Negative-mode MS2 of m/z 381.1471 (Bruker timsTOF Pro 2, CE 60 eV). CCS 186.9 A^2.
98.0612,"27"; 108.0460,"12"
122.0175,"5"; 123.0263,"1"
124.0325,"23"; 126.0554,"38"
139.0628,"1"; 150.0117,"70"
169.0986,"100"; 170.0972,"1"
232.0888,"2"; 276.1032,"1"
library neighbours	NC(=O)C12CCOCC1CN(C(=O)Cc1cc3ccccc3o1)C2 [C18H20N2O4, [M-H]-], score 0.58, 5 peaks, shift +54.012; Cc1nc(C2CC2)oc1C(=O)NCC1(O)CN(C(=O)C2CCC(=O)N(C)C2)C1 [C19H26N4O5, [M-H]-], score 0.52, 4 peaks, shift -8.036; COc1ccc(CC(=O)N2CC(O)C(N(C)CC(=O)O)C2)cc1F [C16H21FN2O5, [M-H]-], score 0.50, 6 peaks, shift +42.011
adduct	[M+HCOO]-
candidate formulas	C9H23ClF2N6O3 (+0.2 ppm), C18H25O4P (-0.4 ppm), C17H21FN2O4 (+1.1 ppm), C16H26ClFO4 (-4.4 ppm), C7H23Cl2FN10 (+6.2 ppm); 51 CHNOPSFCl formulas within 10 ppm
formula	C17H21FN2O4
fragments	169.0986 C8H13N2O2-; 150.0117 C8H3FO2-; 126.0554 C6H8NO2-
rdbe	8
smiles	COc1ccc(CC(=O)N2CC3COCCC3(C(N)=O)C2)cc1F
